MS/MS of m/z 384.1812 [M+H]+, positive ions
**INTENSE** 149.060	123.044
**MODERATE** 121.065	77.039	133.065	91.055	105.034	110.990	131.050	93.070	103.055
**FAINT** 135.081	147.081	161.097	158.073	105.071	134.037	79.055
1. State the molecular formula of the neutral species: C22H25NO5
2. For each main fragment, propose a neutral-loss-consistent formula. 149.060 C9H9O2+, 123.044 C7H7O2+, 121.065 C8H9O+
3. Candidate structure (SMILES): COc1ccc(C2(C(=O)NCc3ccc4c(c3)OCCO4)CCOCC2)cc1
4. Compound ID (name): N-[(2,3-dihydro-1,4-benzodioxin-6-yl)methyl]-4-(4-methoxyphenyl)oxane-4-carboxamide
5. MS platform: Bruker timsTOF Pro 2
6. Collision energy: 60 eV
7. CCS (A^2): 190.8
